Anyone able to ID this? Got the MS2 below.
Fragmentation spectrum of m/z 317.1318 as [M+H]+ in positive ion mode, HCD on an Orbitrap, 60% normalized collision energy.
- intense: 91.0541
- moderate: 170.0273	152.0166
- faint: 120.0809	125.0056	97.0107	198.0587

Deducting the [M+H]+ adduct from the precursor gives 317.1318 - 1.0073 = 316.1245 Da.
Within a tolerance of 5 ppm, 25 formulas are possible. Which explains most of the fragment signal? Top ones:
C17H20N2O2S -0.1 ppm, 100%
C15H14F2N6 -0.9 ppm, 92%
C14H21FN2O3S -3.7 ppm, 100%
C12H15F3N6O -4.5 ppm, 92%
Equal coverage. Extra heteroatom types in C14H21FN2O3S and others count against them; C17H20N2O2S stands (-0.1 ppm, RDBE 9).
What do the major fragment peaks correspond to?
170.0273 C7H8NO2S+, loss of C10H13N
152.0166 C7H6NOS+, loss of C10H15NO
120.0809 C8H10N+, loss of C9H11NO2S
91.0541 C7H7+, loss of C10H14N2O2S; benzyl/tropylium
Fragments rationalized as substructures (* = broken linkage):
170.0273 *c1sc(N)c(C(=O)OCC)c1*
91.0541 *Cc1ccccc1
Best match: Tinoridine (C17H20N2O2S), SMILES C1c2sc(N)c(C(=O)OCC)c2CCN1Cc1ccccc1
